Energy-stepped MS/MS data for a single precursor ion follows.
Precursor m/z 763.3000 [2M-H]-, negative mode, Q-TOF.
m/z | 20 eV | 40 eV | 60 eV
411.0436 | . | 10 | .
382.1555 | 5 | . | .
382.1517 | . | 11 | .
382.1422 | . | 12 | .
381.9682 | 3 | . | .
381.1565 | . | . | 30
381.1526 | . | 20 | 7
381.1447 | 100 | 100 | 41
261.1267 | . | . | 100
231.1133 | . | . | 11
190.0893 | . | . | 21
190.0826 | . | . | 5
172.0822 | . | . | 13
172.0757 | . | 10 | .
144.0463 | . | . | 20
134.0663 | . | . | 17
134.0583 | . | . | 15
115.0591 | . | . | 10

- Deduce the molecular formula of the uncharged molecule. C21H22N2O5
- Can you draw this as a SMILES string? O=C(Nc1ccc2c(c1)OCCCO2)C1CCCN1C(=O)c1ccccc1O
